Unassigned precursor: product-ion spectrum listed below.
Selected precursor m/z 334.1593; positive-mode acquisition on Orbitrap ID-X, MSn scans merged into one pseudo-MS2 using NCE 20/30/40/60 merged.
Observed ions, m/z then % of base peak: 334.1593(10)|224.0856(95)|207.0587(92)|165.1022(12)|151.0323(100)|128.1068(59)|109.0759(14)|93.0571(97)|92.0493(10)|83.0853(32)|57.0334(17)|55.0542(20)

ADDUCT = [M+H]+
FORMULA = C17H23N3O2S
SMILES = CCC(=O)Nc1cccc(NC(=S)NC(=O)C2CCCCC2)c1
